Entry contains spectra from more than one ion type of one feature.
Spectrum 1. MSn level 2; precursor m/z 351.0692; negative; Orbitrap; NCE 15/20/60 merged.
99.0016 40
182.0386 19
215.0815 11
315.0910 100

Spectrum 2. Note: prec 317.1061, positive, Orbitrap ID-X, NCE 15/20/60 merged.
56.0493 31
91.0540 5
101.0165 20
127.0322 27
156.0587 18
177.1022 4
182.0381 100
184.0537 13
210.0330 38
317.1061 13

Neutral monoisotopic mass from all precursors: 316.0998 from 351.0692 as [M+Cl]-; 316.0988 from 317.1061 as [M+H]+.
formula	C15H16N4O2S
fragments	from the [M+H]+ precursor, 210.0330 C8H8N3O2S+, 182.0381 C7H8N3OS+, 127.0322 C5H7N2S+, 101.0165 C3H5N2S+, 56.0493 C3H6N+
name	N-(2-methylphenyl)-3-oxo-4-(1,3-thiazol-2-yl)piperazine-1-carboxamide
smiles	C1CN(C(=O)Nc2ccccc2C)CC(=O)N1c1nccs1
